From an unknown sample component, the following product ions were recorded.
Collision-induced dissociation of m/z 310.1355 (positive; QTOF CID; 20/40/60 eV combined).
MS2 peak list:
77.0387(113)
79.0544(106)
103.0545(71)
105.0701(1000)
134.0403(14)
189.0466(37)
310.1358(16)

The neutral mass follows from [M+H]+ as 310.1355 - 1.0073 = 309.1282 Da.
Accurate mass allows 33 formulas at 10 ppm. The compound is C18H16FN3O (+1.6 ppm, 12 rings plus double bonds).
Explained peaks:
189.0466 C10H6FN2O+, loss of C8H11N
105.0701 C8H9+, loss of C10H8FN3O
103.0545 C8H7+, loss of C10H10FN3O
79.0544 C6H7+, loss of C12H10FN3O
77.0387 C6H5+, loss of C12H12FN3O; phenyl
Each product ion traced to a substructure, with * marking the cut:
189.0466 *C(=O)c1ccn(-c2ccccc2F)n1
105.0701 *Cc1cccc(C)c1
103.0545 *Cc1cccc(C)c1
Our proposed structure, Cc1cccc(CNC(=O)c2ccn(-c3ccccc3F)n2)c1, matches the formula C18H16FN3O.
